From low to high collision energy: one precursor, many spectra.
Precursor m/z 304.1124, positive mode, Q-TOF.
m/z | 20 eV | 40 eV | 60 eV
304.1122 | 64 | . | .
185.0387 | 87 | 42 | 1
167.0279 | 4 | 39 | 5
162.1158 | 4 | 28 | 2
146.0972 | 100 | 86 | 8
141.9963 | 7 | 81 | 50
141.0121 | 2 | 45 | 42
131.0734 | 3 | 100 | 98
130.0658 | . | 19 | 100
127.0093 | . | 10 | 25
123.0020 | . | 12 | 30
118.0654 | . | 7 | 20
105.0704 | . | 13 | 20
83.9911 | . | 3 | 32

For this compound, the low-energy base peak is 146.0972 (C10H12N+) and the high-energy base peak is 130.0658 (C9H8N+).
adduct	[M+H]+
formula	C15H17N3O2S
smiles	CN1CCN(C(=O)c2csc(CO)n2)Cc2ccccc21
name	[4-(1-methyl-2,3,4,5-tetrahydro-1H-1,4-benzodiazepine-4-carbonyl)-1,3-thiazol-2-yl]methanol
